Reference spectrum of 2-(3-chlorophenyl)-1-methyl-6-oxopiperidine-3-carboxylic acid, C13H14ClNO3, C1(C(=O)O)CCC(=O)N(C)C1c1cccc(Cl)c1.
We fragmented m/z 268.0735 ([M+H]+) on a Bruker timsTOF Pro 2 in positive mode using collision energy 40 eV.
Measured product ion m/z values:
# +++ [>30%]
128.0629 [C10H8+] 149.0161 [C9H6Cl+] 154.0425 [C8H9ClN+] 163.0315 [C10H8Cl+] 177.0111 [C10H6ClO+] 191.0266 [C11H8ClO+]
# ++ [5-30%]
115.0548 [C9H7+] 116.0628 [C9H8+] 125.0162 [C7H6Cl+] 127.0555 [C10H7+] 130.0783 [C10H10+] 151.0313 [C9H8Cl+] 222.0683 [C12H13ClNO+]
Ion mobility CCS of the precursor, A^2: 159.8
